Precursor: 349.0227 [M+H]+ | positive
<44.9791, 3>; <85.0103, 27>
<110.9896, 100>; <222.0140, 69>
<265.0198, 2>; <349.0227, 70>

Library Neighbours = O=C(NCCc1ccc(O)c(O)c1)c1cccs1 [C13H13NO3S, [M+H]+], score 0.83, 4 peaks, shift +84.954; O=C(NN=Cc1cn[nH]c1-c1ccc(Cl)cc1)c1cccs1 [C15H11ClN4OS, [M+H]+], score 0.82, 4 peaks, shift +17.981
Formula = C16H13ClN2OS2
Precursor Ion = C16H14ClN2OS2+
Groups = amide; benzene ring; thiophene; thiazole; aryl chloride
Smiles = O=C(NCCc1csc(-c2ccc(Cl)cc2)n1)c1cccs1
Instrument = Orbitrap ID-X
Collision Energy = NCE 20/30/60 merged
